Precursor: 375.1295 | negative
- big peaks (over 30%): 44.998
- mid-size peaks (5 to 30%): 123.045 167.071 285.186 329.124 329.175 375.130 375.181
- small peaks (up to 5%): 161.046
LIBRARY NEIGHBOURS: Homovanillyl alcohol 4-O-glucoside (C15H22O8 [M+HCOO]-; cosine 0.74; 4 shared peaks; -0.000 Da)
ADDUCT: [M+HCOO]-
FORMULA: C15H22O8
PRECURSOR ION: C16H23O10-
INSTRUMENT: Orbitrap ID-X
COLLISION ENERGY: NCE 15
